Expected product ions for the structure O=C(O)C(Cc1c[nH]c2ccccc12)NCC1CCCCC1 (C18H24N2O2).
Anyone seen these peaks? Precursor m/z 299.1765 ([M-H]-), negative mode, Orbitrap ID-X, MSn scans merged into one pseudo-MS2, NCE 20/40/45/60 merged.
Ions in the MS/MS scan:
116.051(52) [C8H6N-]
142.066(22) [C10H8N-]
152.108(3) [C9H14NO-]
170.119(100) [C9H16NO2-]
299.177(64) [C18H23N2O2-]
